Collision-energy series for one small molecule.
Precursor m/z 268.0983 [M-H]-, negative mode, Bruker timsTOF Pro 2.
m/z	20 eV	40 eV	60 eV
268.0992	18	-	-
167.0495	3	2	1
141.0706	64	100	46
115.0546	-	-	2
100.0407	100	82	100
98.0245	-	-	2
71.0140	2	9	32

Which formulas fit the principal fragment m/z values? 141.0706 C11H9-; 100.0407 C4H6NO2-; 71.0140 C3H3O2-. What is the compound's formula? C16H15NO3. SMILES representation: O=C(O)C1CN(C(=O)Cc2cccc3ccccc23)C1.
